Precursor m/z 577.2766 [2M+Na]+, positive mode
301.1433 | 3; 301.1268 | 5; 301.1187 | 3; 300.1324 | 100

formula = C14H19N3O3
fragments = 300.1324 C14H19N3NaO3+
instrument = Bruker timsTOF Pro 2
collision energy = 40 eV
ccs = 235.5
